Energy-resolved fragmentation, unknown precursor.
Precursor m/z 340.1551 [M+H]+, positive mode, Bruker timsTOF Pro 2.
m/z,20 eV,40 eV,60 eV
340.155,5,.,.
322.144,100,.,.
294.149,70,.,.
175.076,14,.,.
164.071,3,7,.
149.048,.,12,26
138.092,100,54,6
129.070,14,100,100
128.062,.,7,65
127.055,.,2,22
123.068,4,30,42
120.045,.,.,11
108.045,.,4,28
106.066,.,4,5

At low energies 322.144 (C20H20NO3+) dominates the spectrum; 129.070 (C10H9+) does so at high energies.
Question: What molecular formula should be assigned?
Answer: C20H21NO4
Question: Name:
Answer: 2-{[(2-methoxyphenyl)(methyl)carbamoyl]methyl}-2,3-dihydro-1H-indene-2-carboxylic acid
Question: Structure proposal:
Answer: COc1ccccc1N(C)C(=O)CC1(C(=O)O)Cc2ccccc2C1
